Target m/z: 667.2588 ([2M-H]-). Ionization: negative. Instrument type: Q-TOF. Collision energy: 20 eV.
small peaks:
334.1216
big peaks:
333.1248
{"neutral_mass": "334.1329", "formula": "C17H19FN2O4", "precursor_ion": "C34H37F2N4O8-", "smiles": "CC(NC(=O)c1cc(N2CCCC2=O)ccc1F)(C(=O)O)C1CC1", "name": "2-cyclopropyl-2-{[2-fluoro-5-(2-oxopyrrolidin-1-yl)phenyl]formamido}propanoic acid"}
